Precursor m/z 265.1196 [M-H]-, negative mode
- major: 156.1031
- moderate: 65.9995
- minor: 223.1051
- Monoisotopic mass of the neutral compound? 266.1267
- Deduce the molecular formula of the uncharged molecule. C13H18N2O4
- Precursor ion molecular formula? C13H17N2O4-
- Top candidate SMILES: Cc1ocnc1C(=O)N1CCCC(CCC(=O)O)C1
- Instrument: Bruker timsTOF Pro 2
- CE: 40 eV
- Collision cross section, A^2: 161.8
